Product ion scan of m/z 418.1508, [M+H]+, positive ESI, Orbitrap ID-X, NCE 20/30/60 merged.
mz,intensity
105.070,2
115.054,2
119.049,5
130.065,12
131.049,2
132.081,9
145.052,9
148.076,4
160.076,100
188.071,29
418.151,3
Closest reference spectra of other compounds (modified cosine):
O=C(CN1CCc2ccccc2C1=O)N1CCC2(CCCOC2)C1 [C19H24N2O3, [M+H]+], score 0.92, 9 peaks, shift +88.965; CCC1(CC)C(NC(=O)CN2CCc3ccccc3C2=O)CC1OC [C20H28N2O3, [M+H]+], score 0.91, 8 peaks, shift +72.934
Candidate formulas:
C22H19N5O4 (-0.4 ppm), C15H25F2NO10 (-2.7 ppm), C19H20FN5O5 (-3.2 ppm), C11H22ClF2N9O4 (-3.9 ppm); 79 CHNOPSFCl formulas within 5 ppm
Which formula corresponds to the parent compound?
C22H19N5O4
Precursor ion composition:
C22H20N5O4+
What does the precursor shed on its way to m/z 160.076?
C12H10N4O3
Structure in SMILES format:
CC1(c2cccc(-c3noc(CN4CCc5ccccc5C4=O)n3)c2)NC(=O)NC1=O
